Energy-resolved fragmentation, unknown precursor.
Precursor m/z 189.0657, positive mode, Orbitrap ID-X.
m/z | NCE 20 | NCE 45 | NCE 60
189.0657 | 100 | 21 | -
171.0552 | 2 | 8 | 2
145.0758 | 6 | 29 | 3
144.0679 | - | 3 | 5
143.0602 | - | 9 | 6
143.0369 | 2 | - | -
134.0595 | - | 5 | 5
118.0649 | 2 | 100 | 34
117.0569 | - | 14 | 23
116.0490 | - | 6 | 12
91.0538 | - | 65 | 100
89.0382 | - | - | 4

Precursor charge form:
[M+H]+
What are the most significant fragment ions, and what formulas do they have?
145.0758 C9H9N2+
Deduce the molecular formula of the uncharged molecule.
C10H8N2O2
Enter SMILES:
O=C(O)c1ccc(-c2cnc[nH]2)cc1
Identify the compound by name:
4-(1H-Imidazol-4-yl)benzoic Acid
